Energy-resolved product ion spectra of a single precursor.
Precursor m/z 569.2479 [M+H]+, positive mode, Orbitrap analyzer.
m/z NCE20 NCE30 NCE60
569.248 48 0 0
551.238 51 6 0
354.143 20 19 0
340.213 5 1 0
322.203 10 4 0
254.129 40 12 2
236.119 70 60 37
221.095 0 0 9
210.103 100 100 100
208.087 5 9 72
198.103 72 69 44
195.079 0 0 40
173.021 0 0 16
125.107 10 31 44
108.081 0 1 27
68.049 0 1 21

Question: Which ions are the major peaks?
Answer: 551.238 C29H30F3N6O2+; 354.143 C17H19F3N3O2+; 254.129 C15H16N3O+; 236.119 C15H14N3+; 210.103 C13H12N3+; 208.087 C13H10N3+; 198.103 C12H12N3+; 173.021 C8H4F3O+
Question: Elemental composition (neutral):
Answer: C29H31F3N6O3
Question: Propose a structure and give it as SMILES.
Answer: O=C(NCC(=O)N1CCC(NC2CCC(O)(c3ccc(-c4ncccn4)cn3)CC2)C1)c1cccc(C(F)(F)F)c1
